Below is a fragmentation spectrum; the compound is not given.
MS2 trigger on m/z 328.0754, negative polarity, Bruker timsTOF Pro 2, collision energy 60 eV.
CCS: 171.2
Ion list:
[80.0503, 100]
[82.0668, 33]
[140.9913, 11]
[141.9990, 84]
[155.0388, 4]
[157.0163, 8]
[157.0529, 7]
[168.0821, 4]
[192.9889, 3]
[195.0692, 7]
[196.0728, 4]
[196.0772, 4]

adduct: [M-H]-
precursor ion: C15H16ClFNO4-
fragments: 141.9990 C7H4ClF-; 140.9913 C7H3ClF-; 82.0668 C5H8N-; 80.0503 C5H6N-
formula: C15H17ClFNO4
rdbe: 7
groups: carboxylic acid, amide, methoxy, benzene ring, pyrrolidine, aryl fluoride, aryl chloride
name: 1-(3-chloro-2-fluoro-4-methylbenzoyl)-2-(methoxymethyl)pyrrolidine-2-carboxylic acid
smiles: Clc1c(C)ccc(C(=O)N2CCCC2(COC)C(=O)O)c1F
